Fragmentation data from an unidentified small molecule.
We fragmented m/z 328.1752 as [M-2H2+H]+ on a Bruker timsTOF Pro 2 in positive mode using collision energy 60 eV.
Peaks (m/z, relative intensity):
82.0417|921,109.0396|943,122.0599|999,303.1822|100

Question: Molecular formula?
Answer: C17H25N5O2
Question: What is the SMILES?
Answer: Cc1c(-c2cc(CN3CCCC(CC(N)=O)CC3)on2)cnn1C
